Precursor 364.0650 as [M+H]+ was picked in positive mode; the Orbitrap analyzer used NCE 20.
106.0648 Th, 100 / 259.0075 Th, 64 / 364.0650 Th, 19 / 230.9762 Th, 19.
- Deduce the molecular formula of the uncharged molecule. C16H18BrN3O2
- Give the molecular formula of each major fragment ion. 259.0075 C9H12BrN2O2+, 230.9762 C7H8BrN2O2+, 106.0648 C7H8N+
- Degrees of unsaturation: 9
- Tentative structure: CCOC(=O)c1nc(N(C)CCc2ccccn2)ccc1Br
